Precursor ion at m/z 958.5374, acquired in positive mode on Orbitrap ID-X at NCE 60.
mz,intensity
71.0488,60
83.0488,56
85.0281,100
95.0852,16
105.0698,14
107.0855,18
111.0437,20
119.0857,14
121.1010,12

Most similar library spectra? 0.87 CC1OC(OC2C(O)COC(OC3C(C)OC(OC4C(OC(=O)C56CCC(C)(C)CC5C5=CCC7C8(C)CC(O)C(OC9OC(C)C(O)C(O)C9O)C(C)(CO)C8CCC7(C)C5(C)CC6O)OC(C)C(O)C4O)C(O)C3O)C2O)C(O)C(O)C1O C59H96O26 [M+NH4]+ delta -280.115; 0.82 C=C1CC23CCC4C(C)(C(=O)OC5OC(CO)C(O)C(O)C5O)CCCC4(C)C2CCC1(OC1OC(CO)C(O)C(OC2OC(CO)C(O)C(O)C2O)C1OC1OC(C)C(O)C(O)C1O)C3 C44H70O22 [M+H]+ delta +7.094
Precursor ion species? [M+NH4]+
What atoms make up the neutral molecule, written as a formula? C48H76O18
Which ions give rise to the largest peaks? 111.0437 C6H7O2+; 107.0855 C8H11+; 85.0281 C4H5O2+; 83.0488 C5H7O+; 71.0488 C4H7O+
Going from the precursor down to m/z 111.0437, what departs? C42H73NO16
What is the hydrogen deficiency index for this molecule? 11
Based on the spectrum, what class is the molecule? Terpene glycosides
Predicted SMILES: CC1CCC2(C(=O)O)CCC3(C(=O)O)C(=CCC4C5(C)CCC(OC6OC(CO)C(O)C(OC7OC(C)C(OC8OC(C)C(O)C(O)C8O)C(O)C7O)C6O)C(C)(C)C5CCC43C)C2C1C
